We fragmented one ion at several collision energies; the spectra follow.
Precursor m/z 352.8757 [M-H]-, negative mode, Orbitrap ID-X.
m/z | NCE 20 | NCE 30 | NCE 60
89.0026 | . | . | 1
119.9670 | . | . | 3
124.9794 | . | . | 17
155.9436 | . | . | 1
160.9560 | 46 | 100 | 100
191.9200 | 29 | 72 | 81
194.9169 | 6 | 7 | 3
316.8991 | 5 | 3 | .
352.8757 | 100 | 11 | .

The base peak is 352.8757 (C12H5Cl4O2S-) when the collision energy is low and 160.9560 (C6H3Cl2O-) when it is high.
1. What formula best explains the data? C12H6Cl4O2S
2. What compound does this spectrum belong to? bithionol
3. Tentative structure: Oc1c(Cl)cc(Cl)cc1Sc1cc(Cl)cc(Cl)c1O
